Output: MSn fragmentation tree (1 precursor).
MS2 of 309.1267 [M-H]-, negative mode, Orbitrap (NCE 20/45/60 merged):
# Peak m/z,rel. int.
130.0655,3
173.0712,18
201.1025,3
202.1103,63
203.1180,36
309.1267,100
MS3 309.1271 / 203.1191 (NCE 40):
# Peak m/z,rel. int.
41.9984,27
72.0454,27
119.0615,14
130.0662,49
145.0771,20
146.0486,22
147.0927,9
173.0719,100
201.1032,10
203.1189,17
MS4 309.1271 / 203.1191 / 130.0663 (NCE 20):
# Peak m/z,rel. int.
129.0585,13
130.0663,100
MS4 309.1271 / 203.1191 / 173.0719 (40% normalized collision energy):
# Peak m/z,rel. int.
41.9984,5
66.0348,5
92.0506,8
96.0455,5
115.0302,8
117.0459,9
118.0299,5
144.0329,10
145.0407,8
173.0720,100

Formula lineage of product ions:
C15H21N2O3S-, minus C3H6O2S gives C12H15N2O-, minus C3H7NO gives C9H8N-
C15H21N2O3S-, minus C3H6O2S gives C12H15N2O-, minus C2H6 gives C10H9N2O-
Formula	C15H22N2O3S
Smiles	CCC(=O)N1CCCc2cc(NS(=O)(=O)C(C)C)ccc21
